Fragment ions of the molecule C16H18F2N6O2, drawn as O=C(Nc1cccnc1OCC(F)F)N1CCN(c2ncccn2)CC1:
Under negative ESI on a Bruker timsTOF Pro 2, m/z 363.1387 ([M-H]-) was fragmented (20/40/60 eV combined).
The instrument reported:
MAJOR, above 30% of base peak at m/z 163.099 [C8H11N4-]; 363.140 [C16H17F2N6O2-].
MODERATE, 5-30% at m/z 94.041 [C4H4N3-]; 343.132 [C16H16FN6O2-].
MINOR, below 5% at m/z 94.044; 108.058.
CCS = 188.3
